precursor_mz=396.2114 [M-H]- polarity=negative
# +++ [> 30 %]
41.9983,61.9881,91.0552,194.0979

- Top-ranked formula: C23H31N3OS
- Assigned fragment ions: 194.0979 C14H12N-; 91.0552 C7H7-
- Proposed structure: CN(C)C1CCCCC1NC(=S)NC(c1ccccc1)C(O)c1ccccc1
- Which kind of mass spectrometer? Orbitrap ID-X
- Collision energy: 60% (normalized)
